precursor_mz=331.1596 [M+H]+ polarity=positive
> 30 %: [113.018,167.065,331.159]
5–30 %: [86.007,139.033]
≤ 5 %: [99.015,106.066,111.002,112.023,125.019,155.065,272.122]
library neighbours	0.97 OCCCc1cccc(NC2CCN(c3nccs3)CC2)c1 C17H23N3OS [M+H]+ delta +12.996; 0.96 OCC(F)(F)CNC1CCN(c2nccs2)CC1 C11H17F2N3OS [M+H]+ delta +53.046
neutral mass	330.1514
formula	C17H22N4OS
fragments	167.065 C8H11N2S+, 155.065 C7H11N2S+, 139.033 C6H7N2S+, 113.018 C4H5N2S+, 86.007 C3H4NS+
rdbe	9
name	N-methyl-2-(4-{[1-(1,3-thiazol-2-yl)piperidin-4-yl]amino}phenyl)acetamide
smiles	CNC(=O)Cc1ccc(NC2CCN(c3nccs3)CC2)cc1
instrument	Bruker timsTOF Pro 2
collision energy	20/40/60 eV combined
ccs	170.0
